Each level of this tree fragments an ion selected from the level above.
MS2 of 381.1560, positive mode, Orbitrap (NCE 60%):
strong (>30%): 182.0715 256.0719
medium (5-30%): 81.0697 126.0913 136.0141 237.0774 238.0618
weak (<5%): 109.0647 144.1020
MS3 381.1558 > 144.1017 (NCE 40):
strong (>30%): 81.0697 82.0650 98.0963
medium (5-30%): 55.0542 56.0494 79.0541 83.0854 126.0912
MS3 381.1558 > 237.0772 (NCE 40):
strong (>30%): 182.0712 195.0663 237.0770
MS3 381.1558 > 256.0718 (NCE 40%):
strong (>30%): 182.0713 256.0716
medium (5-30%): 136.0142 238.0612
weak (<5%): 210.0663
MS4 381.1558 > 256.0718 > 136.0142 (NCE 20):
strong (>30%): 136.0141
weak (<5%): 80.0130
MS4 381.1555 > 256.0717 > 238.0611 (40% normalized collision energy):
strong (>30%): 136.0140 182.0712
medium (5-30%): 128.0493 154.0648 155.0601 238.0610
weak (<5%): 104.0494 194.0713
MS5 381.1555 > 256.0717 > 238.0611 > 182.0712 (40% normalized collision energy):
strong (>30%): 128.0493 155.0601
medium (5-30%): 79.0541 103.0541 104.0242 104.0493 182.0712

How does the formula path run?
C20H21N4O4+ -(C13H7N3O2)-> C7H14NO2+
C20H21N4O4+ -(C7H12O3)-> C13H9N4O+
- Adduct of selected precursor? [M+H]+
- Molecular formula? C20H20N4O4
- Candidate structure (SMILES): O=C(NC1CCCCC1C(=O)O)c1c[nH]n2c(=O)cc(-c3ccccc3)nc12
